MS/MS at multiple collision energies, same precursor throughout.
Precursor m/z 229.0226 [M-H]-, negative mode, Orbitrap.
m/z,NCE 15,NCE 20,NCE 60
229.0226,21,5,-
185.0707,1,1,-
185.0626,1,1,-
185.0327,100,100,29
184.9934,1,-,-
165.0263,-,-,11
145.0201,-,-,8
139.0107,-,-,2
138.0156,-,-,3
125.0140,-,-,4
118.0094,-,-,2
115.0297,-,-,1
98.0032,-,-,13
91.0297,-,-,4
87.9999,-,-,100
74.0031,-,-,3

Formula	C9H5F3N2O2
Smiles	c12ccc(C(=O)O)cn1cc(C(F)(F)F)n2
Name	2-(trifluoromethyl)imidazo[1,2-a]pyridine-6-carboxylic acid
